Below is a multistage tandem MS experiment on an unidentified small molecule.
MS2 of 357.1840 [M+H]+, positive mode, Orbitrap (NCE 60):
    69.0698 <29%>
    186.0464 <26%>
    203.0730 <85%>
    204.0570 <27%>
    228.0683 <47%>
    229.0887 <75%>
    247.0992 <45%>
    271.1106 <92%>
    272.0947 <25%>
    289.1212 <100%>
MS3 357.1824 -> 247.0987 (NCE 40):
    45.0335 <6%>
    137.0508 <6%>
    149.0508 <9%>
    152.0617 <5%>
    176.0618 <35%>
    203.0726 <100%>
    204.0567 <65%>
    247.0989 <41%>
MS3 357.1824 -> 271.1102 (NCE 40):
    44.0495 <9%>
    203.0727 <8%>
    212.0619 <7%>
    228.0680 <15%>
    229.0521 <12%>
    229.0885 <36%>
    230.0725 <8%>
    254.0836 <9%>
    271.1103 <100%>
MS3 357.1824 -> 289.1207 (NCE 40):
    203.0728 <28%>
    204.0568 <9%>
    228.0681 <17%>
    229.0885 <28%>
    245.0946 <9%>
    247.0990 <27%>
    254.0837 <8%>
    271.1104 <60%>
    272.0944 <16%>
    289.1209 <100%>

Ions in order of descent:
C18H22FN6O+ -(C5H10O)-> C13H12FN6+
C18H22FN6O+ -(C5H8)-> C13H14FN6O+
FORMULA	C18H21FN6O
SMILES	OCCNc1nc(NC2CCCC2)nc2c1cnn2-c1ccc(F)cc1
